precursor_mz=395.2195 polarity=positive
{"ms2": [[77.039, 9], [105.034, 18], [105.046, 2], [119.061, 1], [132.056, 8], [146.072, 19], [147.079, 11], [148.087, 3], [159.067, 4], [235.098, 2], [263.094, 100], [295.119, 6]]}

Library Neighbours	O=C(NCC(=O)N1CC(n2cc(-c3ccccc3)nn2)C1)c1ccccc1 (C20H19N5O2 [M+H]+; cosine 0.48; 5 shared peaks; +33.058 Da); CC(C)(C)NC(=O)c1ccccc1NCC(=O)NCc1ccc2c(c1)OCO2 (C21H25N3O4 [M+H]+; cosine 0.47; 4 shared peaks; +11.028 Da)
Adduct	[M+H]+
Neutral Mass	394.2117
Formula	C21H26N6O2
Fragments	295.119 C16H15N4O2+, 263.094 C15H11N4O+, 159.067 C8H7N4+, 147.079 C10H11O+, 132.056 C7H6N3+, 105.034 C7H5O+, 77.039 C6H5+
Rdbe	12
Smiles	c1cc(C(=O)Nc2cc(CN3CCN(C)CC3)ccc2OC)c2ncn(C)c2n1
Instrument	Bruker timsTOF Pro 2
Collision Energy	60 eV
Ccs	199.2
